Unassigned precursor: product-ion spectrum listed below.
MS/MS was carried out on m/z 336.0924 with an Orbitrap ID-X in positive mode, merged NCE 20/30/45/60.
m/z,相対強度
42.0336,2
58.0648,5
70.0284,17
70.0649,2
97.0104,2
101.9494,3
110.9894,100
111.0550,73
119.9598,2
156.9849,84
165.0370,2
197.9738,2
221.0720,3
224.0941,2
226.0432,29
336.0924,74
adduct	[M+H]+
neutral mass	335.0859
precursor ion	C16H19ClN3OS+
fragments	110.9894 C5H3OS+, 58.0648 C3H8N+
formula	C16H18ClN3OS
rdbe	9
groups	amide, tertiary amine, aniline nitrogen, benzene ring, piperazine, thiophene, aryl chloride
smiles	CN1CCN(c2c(Cl)cccc2NC(=O)c2cccs2)CC1
